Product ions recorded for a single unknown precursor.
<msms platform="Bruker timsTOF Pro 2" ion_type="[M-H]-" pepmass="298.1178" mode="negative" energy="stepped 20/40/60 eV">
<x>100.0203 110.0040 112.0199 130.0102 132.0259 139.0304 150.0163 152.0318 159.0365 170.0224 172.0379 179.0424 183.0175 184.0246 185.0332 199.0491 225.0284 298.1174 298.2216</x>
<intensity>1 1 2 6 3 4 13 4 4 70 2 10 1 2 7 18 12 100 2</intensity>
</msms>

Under [M-H]-, neutral M equals 298.1178 + 1.0073 = 299.1251 Da.
Against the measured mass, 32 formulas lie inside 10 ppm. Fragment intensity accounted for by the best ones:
C10H22ClN3O5 +0.9 ppm, 68%
C9H22N3O6P +1.5 ppm, 70%
C14H16F3N3O +1.8 ppm, 95%
C11H17N5O5 +7.0 ppm, 68%
C9H22N3O6P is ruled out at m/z 130.0102, a fragment that C14H16F3N3O explains as C8HFN-.
Final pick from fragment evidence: C14H16F3N3O, at +1.8 ppm, RDBE 7.
The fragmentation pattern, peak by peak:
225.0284 C10H4F3N2O-, loss of C4H11N
199.0491 C9H6F3N2-, loss of C5H9NO
185.0332 C8H4F3N2-, loss of C6H11NO
179.0424 C9H5F2N2-, loss of C5H10FNO
170.0224 C8H3F3N-, loss of C6H12N2O
152.0318 C8H4F2N-, loss of C6H11FN2O
150.0163 C8H2F2N-, loss of C6H13FN2O
139.0304 C9H3N2-, loss of C5H12F3NO
130.0102 C8HFN-, loss of C6H14F2N2O
These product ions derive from CC(C)(C)NC(=O)CNc1ccc(C#N)c(C(F)(F)F)c1, molecular formula C14H16F3N3O.
